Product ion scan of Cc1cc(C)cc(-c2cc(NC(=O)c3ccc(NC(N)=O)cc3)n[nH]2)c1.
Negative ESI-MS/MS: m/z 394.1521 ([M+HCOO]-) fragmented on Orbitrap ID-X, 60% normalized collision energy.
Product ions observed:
mz,intensity,formula
212.082,100,C12H10N3O-
186.103,28,C11H12N3-
92.050,17,C6H6N-
305.140,11,C18H17N4O-
41.998,6,CNO-
196.087,4,C12H10N3-
129.071,2,
